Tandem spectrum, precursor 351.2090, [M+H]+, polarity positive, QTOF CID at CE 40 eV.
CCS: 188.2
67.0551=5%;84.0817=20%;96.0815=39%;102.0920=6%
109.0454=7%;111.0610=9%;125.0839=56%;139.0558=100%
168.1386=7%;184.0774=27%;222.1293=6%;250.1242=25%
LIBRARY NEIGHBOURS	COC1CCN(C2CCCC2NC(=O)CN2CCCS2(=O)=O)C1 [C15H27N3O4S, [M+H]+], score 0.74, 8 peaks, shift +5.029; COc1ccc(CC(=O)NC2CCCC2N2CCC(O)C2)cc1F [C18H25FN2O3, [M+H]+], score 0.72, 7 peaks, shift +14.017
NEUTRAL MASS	350.2006
FORMULA	C19H27FN2O3
FRAGMENTS	250.1242 C14H17FNO2+, 184.0774 C9H11FNO2+, 168.1386 C10H18NO+, 139.0558 C8H8FO+, 125.0839 C7H11NO+, 111.0610 C7H8F+, 96.0815 C6H10N+, 84.0817 C5H10N+
SMILES	c1cc(F)c(OCC(=O)NC2CCCC2N2CCC(OC)C2)cc1C
